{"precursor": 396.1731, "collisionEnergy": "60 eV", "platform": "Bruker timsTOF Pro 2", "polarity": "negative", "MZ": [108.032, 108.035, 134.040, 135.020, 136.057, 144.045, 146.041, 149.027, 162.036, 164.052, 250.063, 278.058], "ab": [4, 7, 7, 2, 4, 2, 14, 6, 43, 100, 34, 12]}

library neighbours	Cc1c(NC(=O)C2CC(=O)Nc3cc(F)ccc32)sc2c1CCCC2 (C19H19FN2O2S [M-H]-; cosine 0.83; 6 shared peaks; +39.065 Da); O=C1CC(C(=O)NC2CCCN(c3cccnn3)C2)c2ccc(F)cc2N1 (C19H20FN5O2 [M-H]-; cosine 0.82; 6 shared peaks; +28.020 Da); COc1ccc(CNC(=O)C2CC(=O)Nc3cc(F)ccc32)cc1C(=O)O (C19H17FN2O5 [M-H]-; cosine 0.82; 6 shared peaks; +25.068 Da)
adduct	[M-H]-
candidate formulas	C16H32ClN3O4S (+0.4 ppm), C22H24FN3O3 (+0.5 ppm), C11H26F3N5O7 (+4.9 ppm), C22H27N3O2S (-5.1 ppm), C17H22F3N7O (-8.6 ppm); 88 CHNOPSFCl formulas within 10 ppm
formula	C22H24FN3O3
precursor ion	C22H23FN3O3-
fragments	278.058 C15H8N3O3-, 164.052 C9H7FNO-, 162.036 C9H5FNO-, 146.041 C9H5FN-, 134.040 C8H5FN-
smiles	O=C1CCc2cc(C(=O)Nc3ncccc3OCC3CCCCC3)c(F)cc2N1
